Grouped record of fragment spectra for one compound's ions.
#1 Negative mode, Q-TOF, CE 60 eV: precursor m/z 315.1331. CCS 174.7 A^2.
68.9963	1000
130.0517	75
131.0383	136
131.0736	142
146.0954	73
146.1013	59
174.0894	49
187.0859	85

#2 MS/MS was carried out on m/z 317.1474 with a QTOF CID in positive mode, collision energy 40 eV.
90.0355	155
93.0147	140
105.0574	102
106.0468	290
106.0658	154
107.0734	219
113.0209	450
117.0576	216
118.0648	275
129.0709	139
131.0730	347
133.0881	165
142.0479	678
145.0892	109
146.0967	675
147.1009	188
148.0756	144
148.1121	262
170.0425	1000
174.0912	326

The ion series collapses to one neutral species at 316.1404 from 315.1331 as [M-H]-; 316.1401 from 317.1474 as [M+H]+.
Suggest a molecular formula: C15H19F3N2O2. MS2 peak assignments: from the [M-H]- precursor, 187.0859 C11H11N2O-; 146.0954 C10H12N-; 131.0736 C9H9N-; 131.0383 C5H6FNO2-; 68.9963 CF3-. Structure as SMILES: CN(CC(O)C(F)(F)F)C(=O)c1cc(C2CC2)[nH]c1C1CC1. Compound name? 2,5-dicyclopropyl-N-methyl-N-(3,3,3-trifluoro-2-hydroxypropyl)-1H-pyrrole-3-carboxamide.
